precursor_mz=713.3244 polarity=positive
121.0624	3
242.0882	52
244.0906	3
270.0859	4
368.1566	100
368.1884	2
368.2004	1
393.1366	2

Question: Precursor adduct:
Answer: [2M+Na]+
Question: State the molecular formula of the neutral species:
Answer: C16H22F3N3O2
Question: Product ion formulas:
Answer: 121.0624 C6H10NaO+
Question: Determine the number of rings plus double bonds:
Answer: 6
Question: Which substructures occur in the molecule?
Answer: amide, alcohol, piperidine, pyrazole, trifluoromethyl
Question: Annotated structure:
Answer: O=C(N1CCCC(n2ccc(C(F)(F)F)n2)C1)C1(O)CCCCC1
Question: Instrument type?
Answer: Bruker timsTOF Pro 2
Question: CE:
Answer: 60 eV
Question: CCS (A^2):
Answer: 244.4
